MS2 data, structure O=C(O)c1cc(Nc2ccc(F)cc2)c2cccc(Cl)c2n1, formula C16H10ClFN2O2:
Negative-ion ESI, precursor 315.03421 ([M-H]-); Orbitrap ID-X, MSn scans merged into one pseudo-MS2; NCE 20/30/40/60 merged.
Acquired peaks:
Large [> 30 %]	269.02850 [C15H7ClFN2-] 271.04406 [C15H9ClFN2-]
Medium [5–30 %]	177.02232 [C9H6ClN2-] 233.05193 [C15H6FN2-]
Small [≤ 5 %]	235.06744 [C15H8FN2-] 251.03794 [C15H8ClN2-] 315.03333 [C16H9ClFN2O2-]
